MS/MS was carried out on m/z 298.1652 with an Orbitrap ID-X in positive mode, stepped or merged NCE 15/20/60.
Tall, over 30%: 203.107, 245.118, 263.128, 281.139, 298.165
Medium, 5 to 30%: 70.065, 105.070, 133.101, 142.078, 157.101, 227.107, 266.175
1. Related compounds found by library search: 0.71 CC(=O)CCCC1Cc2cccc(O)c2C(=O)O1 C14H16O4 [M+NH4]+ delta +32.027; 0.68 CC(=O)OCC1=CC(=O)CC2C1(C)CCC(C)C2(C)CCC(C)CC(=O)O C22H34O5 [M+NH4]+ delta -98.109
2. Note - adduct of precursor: [M+NH4]+
3. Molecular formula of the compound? C15H20O5
4. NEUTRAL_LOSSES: H3N (ammonia from the adduct) to 281.139
5. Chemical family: Terpene lactones
6. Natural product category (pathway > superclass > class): Terpenoids > Sesquiterpenoids > Guaiane sesquiterpenoids
7. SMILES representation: C=C1C(=O)OC2C1CCC(C)C1(CCC(=O)O1)C2(C)O
8. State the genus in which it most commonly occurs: Ambrosia
